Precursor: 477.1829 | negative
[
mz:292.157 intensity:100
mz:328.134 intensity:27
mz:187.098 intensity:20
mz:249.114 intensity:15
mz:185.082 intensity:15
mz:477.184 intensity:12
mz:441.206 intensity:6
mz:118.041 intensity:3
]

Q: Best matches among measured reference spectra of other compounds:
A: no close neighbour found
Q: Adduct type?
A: [M+Cl]-
Q: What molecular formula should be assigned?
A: C25H26N6O2
Q: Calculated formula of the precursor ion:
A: C25H26ClN6O2-
Q: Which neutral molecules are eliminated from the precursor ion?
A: ClH (hydrogen chloride) to 441.206
Q: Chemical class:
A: Benzenoids > Benzene and substituted derivatives
Q: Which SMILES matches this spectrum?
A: COc1ccc(NC(=O)N2CCC3(C2)Nc2cccnc2N=C3NCc2ccccc2)cc1
Q: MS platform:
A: Orbitrap ID-X
Q: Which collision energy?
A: merged NCE 15/20/60
